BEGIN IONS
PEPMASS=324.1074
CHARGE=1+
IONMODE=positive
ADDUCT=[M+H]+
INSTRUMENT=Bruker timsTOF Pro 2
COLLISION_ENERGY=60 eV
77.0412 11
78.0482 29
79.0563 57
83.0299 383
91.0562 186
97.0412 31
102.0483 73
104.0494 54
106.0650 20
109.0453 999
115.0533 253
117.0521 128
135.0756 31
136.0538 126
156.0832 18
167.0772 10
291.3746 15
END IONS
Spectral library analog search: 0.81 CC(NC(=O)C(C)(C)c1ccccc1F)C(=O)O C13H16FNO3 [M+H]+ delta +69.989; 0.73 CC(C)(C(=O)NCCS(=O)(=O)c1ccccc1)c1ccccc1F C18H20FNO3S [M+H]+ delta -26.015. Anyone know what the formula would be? C16H18FNO3S. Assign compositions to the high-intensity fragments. 115.0533 C9H7+; 109.0453 C7H6F+. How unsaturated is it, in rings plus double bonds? 8. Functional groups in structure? alcohol; sulfonamide; benzene ring; aryl fluoride. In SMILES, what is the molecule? O=S(=O)(Cc1cccc(F)c1)NCC(O)Cc1ccccc1.
